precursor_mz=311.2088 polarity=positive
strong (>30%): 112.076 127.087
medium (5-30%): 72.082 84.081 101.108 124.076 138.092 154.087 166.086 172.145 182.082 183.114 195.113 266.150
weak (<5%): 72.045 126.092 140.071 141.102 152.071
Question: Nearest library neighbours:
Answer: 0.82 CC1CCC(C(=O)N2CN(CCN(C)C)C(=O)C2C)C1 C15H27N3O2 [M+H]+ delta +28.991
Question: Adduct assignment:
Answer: [M+H]+
Question: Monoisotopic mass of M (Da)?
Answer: 310.2005
Question: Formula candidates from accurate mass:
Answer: C15H26N4O3 (+3.3 ppm), C13H23FN8 (-4.7 ppm), C10H24F2N8O (-8.4 ppm), C15H29ClF2N2 (+9.0 ppm); 14 CHNOPSFCl formulas within 10 ppm
Question: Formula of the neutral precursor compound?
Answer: C15H26N4O3
Question: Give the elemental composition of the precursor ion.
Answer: C15H27N4O3+
Question: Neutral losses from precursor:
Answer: C2H7N (dimethylamine or ethylamine) to 266.150
Question: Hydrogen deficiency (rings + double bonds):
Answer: 5
Question: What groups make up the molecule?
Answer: amide, lactam, tertiary amine
Question: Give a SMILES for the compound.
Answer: CC1C(=O)N(CCN(C)C)CN1C(=O)C1(C)CCC(=O)NC1
Question: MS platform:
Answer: Bruker timsTOF Pro 2
Question: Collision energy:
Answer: 40 eV
